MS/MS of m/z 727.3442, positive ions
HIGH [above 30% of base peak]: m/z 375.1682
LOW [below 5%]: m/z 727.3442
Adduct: [2M+Na]+
Neutral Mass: 352.1787
Formula: C21H24N2O3
Fragments: 375.1682 C21H24N2NaO3+
Instrument: Bruker timsTOF Pro 2
Collision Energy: 20/40/60 eV combined
Ccs: 262.0
